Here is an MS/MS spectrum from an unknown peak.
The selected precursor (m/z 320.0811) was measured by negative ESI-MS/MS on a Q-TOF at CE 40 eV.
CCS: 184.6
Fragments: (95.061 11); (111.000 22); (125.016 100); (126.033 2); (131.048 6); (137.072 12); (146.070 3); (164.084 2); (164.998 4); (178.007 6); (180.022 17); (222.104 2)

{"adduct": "[M-H]-", "formula": "C15H16ClN3O3", "smiles": "Cc1cc(C(=O)N(CC(=O)O)Cc2ccc(Cl)cc2)nn1C"}
